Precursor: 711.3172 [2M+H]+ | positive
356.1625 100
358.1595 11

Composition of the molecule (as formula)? C18H26ClNO4
Instrument: Bruker timsTOF Pro 2
Energy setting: 20 eV
Collision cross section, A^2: 264.4
